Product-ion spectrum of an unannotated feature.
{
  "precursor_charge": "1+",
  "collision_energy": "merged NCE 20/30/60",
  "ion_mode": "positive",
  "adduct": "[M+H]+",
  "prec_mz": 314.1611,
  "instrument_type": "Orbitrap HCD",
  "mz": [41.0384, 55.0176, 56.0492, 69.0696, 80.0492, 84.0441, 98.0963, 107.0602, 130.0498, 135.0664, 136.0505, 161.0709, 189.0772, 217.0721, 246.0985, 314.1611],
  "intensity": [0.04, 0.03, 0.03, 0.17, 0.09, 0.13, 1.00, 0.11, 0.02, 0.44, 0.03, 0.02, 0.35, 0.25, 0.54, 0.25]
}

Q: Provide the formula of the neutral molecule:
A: C16H19N5O2
Q: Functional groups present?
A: amide; lactam; benzene ring
Q: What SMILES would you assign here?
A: [nH]1nc2ccc(NC(=O)C3CC(=O)N(C4CCCC4)C3)cc2n1
